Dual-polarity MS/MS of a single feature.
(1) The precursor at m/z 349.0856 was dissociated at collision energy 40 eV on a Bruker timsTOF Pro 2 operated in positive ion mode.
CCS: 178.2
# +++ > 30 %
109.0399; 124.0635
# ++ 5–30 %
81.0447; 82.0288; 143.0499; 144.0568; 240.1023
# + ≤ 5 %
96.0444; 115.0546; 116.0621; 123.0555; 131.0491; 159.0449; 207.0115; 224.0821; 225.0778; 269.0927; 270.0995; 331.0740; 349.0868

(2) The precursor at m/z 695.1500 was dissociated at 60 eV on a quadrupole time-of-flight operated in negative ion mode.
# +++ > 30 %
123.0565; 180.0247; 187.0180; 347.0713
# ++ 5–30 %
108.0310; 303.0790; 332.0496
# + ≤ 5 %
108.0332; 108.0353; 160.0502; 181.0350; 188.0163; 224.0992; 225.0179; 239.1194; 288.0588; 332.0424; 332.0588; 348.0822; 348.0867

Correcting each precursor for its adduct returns 348.0783 from 349.0856 as [M+H]+; 348.0786 from 695.1500 as [2M-H]-.
Which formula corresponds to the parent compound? C16H16N2O5S. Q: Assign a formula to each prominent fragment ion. from the [2M-H]- precursor, 187.0180 C6H7N2O3S-, 123.0565 C6H7N2O-, 108.0332 C5H4N2O-. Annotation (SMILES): C1CCc2c1cc(C(=O)O)cc2S(=O)(=O)Nc1ccc(OC)nc1.
